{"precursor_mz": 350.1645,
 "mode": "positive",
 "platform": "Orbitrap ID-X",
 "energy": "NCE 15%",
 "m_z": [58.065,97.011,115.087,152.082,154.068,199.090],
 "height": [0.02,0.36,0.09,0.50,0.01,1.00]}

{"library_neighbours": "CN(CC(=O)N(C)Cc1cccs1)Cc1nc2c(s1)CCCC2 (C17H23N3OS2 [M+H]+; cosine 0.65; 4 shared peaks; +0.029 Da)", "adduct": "[M+H]+", "neutral_mass": "349.1572", "candidate_formulas": "C16H23N5O2S (-0.1 ppm), C15H25ClFN3O3 (+1.1 ppm), C13H21F6N3O (-4.7 ppm); 26 CHNOPSFCl formulas within 5 ppm", "formula": "C16H23N5O2S", "smiles": "CCCn1nccc1NC(=O)NC(CC)C(=O)NCc1cccs1"}
